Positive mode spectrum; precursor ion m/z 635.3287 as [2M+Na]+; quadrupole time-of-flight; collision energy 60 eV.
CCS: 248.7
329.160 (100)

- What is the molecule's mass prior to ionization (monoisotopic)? 306.1692
- Which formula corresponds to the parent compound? C15H22N4O3
